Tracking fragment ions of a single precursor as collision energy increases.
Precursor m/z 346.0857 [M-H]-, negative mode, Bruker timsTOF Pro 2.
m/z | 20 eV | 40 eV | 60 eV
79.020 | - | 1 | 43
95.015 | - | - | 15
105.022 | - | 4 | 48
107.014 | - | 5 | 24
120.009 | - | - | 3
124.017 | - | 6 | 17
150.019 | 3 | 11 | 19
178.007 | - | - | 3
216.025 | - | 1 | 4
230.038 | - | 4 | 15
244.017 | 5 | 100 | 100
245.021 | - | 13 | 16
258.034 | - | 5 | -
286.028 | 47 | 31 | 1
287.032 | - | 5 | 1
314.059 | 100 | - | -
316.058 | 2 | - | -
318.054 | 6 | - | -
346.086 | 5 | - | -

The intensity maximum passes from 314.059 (C17H13ClNO3-) at low energy to 244.017 (C13H7ClNO2-) at high energy.
Question: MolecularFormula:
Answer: C18H18ClNO4
Question: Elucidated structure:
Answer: COC(=O)Cc1occc1C(=O)NC1(c2ccc(Cl)cc2)CCC1
Question: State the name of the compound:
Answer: methyl 2-(3-{[1-(4-chlorophenyl)cyclobutyl]carbamoyl}furan-2-yl)acetate
